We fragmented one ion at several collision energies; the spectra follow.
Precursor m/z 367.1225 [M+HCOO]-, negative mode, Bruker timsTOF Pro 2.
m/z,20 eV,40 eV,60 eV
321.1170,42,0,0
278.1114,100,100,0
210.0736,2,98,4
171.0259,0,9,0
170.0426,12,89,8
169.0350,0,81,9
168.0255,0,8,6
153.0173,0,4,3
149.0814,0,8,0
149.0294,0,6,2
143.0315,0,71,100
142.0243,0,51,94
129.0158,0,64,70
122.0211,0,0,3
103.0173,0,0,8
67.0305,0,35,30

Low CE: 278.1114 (C14H14F2N3O-) most intense. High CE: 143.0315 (C7H5F2O-) most intense.
1. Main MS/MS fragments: 321.1170 C15H15F2N4O2-; 278.1114 C14H14F2N3O-; 210.0736 C11H10F2NO-; 170.0426 C8H6F2NO-; 143.0315 C7H5F2O-; 129.0158 C6H3F2O-; 67.0305 C3H3N2-
2. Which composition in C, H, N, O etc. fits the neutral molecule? C15H16F2N4O2
3. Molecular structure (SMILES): O=C(NCCCn1ccnc1)NC1COc2cc(F)cc(F)c21
